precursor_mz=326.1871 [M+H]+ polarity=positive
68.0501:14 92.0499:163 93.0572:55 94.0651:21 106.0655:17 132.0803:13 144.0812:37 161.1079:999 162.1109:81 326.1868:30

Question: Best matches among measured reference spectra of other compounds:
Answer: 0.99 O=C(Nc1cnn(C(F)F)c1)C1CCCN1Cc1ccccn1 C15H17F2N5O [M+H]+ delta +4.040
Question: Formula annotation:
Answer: C19H23N3O2
Question: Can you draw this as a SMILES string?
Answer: COc1ccc(C)cc1NC(=O)C1CCCN1Cc1ccccn1
Question: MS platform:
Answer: Bruker timsTOF Pro 2
Question: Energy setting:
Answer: stepped 20/40/60 eV
Question: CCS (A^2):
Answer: 183.5
